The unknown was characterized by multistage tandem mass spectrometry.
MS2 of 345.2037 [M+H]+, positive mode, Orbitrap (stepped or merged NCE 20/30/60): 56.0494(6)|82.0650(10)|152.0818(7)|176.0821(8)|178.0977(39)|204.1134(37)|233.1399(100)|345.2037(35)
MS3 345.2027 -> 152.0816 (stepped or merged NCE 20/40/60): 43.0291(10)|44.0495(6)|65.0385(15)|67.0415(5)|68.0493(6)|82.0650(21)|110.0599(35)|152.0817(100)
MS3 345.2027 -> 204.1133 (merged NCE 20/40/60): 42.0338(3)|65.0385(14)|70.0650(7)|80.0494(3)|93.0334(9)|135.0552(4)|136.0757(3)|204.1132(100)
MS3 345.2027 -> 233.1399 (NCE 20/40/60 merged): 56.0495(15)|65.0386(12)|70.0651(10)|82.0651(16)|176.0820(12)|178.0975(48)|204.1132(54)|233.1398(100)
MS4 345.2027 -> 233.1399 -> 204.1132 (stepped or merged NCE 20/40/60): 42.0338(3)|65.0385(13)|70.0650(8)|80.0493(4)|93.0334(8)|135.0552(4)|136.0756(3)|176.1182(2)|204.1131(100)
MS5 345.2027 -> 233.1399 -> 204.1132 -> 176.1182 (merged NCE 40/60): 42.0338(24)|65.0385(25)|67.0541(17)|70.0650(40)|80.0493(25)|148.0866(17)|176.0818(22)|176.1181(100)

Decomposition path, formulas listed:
C17H25N6O2+ -(C10H15N3O)-> C7H10N3O+
C17H25N6O2+ -(C6H11N3O)-> C11H14N3O+
C17H25N6O2+ -(C5H8N2O)-> C12H17N4O+ -(CH3N)-> C11H14N3O+ -(CO)-> C10H14N3+
Neutral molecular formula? C17H24N6O2. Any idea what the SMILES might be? CC(C)c1noc(CN2CCN(c3nc(C4CC4)cc(=O)[nH]3)CC2)n1.
